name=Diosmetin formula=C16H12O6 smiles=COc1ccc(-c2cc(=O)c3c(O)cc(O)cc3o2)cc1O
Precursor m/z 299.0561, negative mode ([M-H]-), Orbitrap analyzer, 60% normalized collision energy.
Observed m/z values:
- tall (>30%): 63.0236 [C5H3-] / 83.0135 / 107.0135 [C6H3O2-] / 151.0034 [C7H3O4-] / 227.0344 / 256.0369 [C14H8O5-] / 284.0318 [C15H8O6-]
- medium (5-30%): 65.0029 / 133.0292 [C8H5O2-] / 134.0371 [C8H6O2-] / 148.0162 [C8H4O3-] / 149.9956 / 169.0137 / 183.0447 / 199.0394 / 200.0473 / 211.0395 / 239.0343 [C14H7O4-] / 255.0293 [C14H7O5-] / 283.0237 [C15H7O6-]
